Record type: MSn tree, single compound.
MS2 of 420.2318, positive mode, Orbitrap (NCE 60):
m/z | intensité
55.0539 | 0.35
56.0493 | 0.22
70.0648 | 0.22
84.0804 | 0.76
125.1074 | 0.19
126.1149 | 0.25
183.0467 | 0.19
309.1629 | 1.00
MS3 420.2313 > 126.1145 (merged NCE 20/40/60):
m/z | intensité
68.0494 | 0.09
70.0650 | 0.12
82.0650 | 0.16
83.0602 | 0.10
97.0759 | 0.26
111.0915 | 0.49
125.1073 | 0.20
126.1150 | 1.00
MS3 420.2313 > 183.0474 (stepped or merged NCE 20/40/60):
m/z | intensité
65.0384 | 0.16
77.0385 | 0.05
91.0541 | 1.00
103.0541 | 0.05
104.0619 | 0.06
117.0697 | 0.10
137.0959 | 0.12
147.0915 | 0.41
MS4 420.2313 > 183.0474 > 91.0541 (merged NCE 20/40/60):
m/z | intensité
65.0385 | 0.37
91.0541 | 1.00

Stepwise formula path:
C22H34N3O3S+ -(C15H20NO3S)-> C7H14N2+
C22H34N3O3S+ -(C13H23N3O)-> C9H11O2S+ -(C2H4O2S)-> C7H7+
Identify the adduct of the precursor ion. [M+H]+. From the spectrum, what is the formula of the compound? C22H33N3O3S. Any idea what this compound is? 1-(CYCLOPROPYLMETHYL)-3-[4-(4-PROPYLBENZENESULFONYL)-1,4-DIAZEPAN-1-YL]PYRROLIDIN-2-ONE. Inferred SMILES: CCCc1ccc(S(=O)(=O)N2CCCN(C3CCN(CC4CC4)C3=O)CC2)cc1.
